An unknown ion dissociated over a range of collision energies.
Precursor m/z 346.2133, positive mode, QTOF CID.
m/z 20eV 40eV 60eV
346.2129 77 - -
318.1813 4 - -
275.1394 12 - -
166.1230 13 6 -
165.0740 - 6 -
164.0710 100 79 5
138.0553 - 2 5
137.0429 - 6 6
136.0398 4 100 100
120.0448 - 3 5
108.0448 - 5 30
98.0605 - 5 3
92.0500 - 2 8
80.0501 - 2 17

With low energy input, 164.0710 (C9H10NO2+) is the prominent product ion; with high energy input, 136.0398 (C7H6NO2+) is.
- Precursor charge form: [M+H]+
- Major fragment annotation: 275.1394 C15H19N2O3+; 166.1230 C10H16NO+; 164.0710 C9H10NO2+; 136.0398 C7H6NO2+; 108.0448 C6H6NO+; 80.0501 C5H6N+
- Anyone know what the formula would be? C19H27N3O3
- Top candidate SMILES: CCOc1nc(C)ccc1C(=O)NC1CCC(C(=O)N2CCCC2)C1
